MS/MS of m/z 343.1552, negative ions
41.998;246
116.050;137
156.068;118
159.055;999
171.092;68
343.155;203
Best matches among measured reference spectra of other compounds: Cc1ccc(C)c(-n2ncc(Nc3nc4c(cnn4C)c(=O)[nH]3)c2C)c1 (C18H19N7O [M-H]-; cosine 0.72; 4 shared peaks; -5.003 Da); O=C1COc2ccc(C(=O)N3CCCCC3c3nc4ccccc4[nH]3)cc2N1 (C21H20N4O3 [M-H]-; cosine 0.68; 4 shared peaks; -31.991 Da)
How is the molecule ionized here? [M-H]-
Exact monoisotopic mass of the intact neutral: 344.1637
Composition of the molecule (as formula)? C21H20N4O
Any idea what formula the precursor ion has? C21H19N4O-
Indicative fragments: 41.998 = cyanate
What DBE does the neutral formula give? 14
Which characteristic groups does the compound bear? amide; benzene ring; indole; pyrazole
Candidate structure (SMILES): Cn1nccc1-c1ccc(CCNC(=O)c2cc3ccccc3[nH]2)cc1
Instrument: Orbitrap ID-X
Collision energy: stepped or merged NCE 20/30/60
